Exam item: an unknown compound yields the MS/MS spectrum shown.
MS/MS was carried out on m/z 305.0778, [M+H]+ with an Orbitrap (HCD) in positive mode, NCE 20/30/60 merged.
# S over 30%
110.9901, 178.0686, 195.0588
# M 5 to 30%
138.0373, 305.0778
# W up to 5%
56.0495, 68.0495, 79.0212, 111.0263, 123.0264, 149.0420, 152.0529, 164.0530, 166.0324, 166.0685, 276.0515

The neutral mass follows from [M+H]+ as 305.0778 - 1.0073 = 304.0705 Da.
How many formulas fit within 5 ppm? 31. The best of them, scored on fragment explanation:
C15H16N2OS2 +0.4 ppm, 100%
C7H18ClFN6S2 -0.6 ppm, 94%
C12H17FN2O2S2 -3.4 ppm, 98%
C12H14F2N2O3S +4.0 ppm, 98%
C9H19Cl2FN4S +4.5 ppm, 88%
Best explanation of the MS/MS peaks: C15H16N2OS2 (+0.4 ppm, RDBE 9).
So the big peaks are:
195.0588 C9H11N2OS+, loss of C6H6S
178.0686 C10H12NS+, loss of C5H5NOS
166.0324 C8H8NOS+, loss of C7H9NS
152.0529 C8H10NS+, loss of C7H7NOS
138.0373 C7H8NS+, loss of C8H9NOS
110.9901 C5H3OS+, loss of C10H14N2S
68.0495 C4H6N+, loss of C11H11NOS2
Substructures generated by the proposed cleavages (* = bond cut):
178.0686 *CC(C*)N1CCc2sccc2C1
166.0324 *C1CN(C(=O)c2ccsc2)C1
152.0529 *C(*)N1CCc2sccc2C1
138.0373 *N1CCc2sccc2C1
Structure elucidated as O=C(c1ccsc1)N1CC(N2CCc3sccc3C2)C1; its formula is C15H16N2OS2.
